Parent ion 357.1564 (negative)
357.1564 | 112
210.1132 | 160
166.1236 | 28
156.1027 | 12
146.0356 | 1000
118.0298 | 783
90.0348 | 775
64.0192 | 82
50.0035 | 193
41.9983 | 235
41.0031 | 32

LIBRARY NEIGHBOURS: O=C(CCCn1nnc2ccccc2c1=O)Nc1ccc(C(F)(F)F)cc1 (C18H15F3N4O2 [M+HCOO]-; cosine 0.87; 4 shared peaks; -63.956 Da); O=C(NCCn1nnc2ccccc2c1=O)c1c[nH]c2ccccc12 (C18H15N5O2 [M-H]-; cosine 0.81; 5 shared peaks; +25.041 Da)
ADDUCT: [M-H]-
FORMULA: C18H22N4O4
PRECURSOR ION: C18H21N4O4-
SMILES: O=C(O)CCC1CCCN(C(=O)CCn2nnc3ccccc3c2=O)C1
INSTRUMENT: Orbitrap ID-X, MSn scans merged into one pseudo-MS2
COLLISION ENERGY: NCE 15/20/40/60 merged
